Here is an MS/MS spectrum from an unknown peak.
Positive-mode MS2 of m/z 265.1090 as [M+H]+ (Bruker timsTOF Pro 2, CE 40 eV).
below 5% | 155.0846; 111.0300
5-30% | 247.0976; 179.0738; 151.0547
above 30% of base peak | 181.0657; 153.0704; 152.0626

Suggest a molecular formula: C15H12N4O. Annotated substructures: amide; benzene ring. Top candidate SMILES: O=C(Nc1nnc[nH]1)c1ccc(-c2ccccc2)cc1. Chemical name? N-(4H-1,2,4-triazol-3-yl)-[1,1'-biphenyl]-4-carboxamide.
